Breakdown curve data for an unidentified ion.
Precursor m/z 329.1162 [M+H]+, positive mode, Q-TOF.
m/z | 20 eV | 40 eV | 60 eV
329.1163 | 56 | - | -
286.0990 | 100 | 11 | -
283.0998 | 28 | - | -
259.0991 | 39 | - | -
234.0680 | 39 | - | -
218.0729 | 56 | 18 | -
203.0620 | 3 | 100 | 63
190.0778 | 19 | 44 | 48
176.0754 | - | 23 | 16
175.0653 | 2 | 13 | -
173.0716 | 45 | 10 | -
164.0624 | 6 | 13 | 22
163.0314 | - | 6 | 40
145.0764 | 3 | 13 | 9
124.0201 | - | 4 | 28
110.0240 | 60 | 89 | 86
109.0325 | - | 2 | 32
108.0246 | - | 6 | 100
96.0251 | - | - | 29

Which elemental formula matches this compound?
C15H13FN6O2
Structure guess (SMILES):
Cc1cc(C(=O)Nc2ccc(F)c(-n3nnnc3C3CC3)c2)no1
Proposed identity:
N-[3-(5-cyclopropyl-1H-1,2,3,4-tetrazol-1-yl)-4-fluorophenyl]-5-methyl-1,2-oxazole-3-carboxamide
